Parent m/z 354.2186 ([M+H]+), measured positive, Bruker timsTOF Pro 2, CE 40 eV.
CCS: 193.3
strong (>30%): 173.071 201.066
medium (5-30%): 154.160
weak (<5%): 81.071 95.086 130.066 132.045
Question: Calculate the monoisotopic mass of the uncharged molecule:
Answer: 353.2103
Question: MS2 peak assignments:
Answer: 201.066 C11H9N2O2+, 173.071 C10H9N2O+, 154.160 C10H20N+, 95.086 C7H11+
Question: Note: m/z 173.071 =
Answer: C10H9N2O+
Question: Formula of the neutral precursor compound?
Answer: C21H27N3O2
Question: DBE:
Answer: 10
Question: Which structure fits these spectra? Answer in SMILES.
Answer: c1cccc2nc(CCC(=O)N3CCCC3CC3CCCC3)[nH]c(=O)c12
